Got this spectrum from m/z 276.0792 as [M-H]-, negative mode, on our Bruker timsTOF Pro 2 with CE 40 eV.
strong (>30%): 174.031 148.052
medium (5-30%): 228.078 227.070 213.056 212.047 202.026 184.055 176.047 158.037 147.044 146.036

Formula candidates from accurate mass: C13H12FN3O3 (+0.7 ppm), C9H11N9S (+2.4 ppm), C10H16ClF4NO (+3.0 ppm); 33 CHNOPSFCl formulas within 10 ppm
State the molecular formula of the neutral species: C13H12FN3O3
Which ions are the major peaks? 227.070 C12H9N3O2-; 202.026 C9H4N3O3-; 174.031 C8H4N3O2-; 148.052 C7H6N3O-; 146.036 C7H4N3O-
Please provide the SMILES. C1(F)CC1(C)C(=O)Nc1nc2cc3c(cc2[nH]1)OCO3
